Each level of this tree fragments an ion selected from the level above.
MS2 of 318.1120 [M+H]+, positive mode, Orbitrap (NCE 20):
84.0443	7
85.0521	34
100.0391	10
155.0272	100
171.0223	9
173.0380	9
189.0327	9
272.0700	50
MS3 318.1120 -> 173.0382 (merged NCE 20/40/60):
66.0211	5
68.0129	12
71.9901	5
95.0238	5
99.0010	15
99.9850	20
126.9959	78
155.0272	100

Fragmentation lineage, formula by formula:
C12H20N3O5S+ -(C6H11NO3)-> C6H9N2O2S+
Write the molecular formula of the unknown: C12H19N3O5S. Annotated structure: O(CC)C(=O)c1cn(CC)nc1S(=O)(=O)N1CCOCC1.
